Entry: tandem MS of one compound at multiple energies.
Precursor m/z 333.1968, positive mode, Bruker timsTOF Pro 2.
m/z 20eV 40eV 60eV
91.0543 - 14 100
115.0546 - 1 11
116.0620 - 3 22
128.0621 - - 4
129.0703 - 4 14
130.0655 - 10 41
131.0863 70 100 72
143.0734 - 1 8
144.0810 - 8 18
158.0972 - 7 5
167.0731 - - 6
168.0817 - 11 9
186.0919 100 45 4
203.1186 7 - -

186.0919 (C12H12NO+) rules the low-energy spectrum, and 91.0543 (C7H7+) rules the high-energy one.
Question: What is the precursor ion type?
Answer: [M+H]+
Question: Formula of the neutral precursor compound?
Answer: C22H24N2O
Question: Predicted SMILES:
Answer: O=C(CCCc1c[nH]c2ccccc12)NC1CCCc2ccccc21
